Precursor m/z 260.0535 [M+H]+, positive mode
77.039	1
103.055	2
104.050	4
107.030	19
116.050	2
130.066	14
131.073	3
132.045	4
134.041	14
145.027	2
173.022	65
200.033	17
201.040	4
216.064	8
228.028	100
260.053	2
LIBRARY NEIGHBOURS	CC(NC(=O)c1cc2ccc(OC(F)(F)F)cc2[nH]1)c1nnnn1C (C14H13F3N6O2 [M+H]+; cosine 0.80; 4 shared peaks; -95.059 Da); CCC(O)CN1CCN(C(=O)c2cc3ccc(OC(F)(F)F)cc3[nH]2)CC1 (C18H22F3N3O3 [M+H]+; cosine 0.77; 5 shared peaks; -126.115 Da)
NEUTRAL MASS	259.0456
CANDIDATE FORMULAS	C11H8F3NO3 (+2.3 ppm), C7H10N5O4P (-3.2 ppm), C8H15ClFNO3S (+6.6 ppm), C14H7F2NO2 (+6.7 ppm), C9H5F4N5 (-7.3 ppm); 26 CHNOPSFCl formulas within 10 ppm
FORMULA	C11H8F3NO3
GROUPS	ester, methoxy, benzene ring, indole, trifluoromethyl
SMILES	COC(=O)c1cc2c(OC(F)(F)F)cccc2[nH]1
INSTRUMENT	Bruker timsTOF Pro 2
COLLISION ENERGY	stepped 20/40/60 eV
CCS	150.1
